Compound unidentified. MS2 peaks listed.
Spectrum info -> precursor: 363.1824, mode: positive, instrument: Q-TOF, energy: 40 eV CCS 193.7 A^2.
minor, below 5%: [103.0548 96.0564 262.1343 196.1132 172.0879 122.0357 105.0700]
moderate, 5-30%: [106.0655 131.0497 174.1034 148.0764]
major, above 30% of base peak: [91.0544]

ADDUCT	[M+H]+
FORMULA	C21H22N4O2
SMILES	CC(=O)NC(CC(=O)Nc1ccnn1Cc1ccccc1)c1ccccc1
